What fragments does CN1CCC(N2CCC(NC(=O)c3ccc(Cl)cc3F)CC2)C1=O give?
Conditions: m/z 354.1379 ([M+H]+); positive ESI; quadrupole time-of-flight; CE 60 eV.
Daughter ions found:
+++ (over 30%): m/z 110.097 [C7H12N+] 156.985 [C7H3ClFO+]
++ (5 to 30%): m/z 68.050 [C4H6N+] 82.065 [C5H8N+] 83.073 [C5H9N+] 98.060 [C5H8NO+] 99.068 [C5H9NO+] 99.092 [C5H11N2+] 122.097 [C8H12N+] 127.087 [C6H11N2O+] 128.990 [C6H3ClF+]
Collision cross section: 182.9
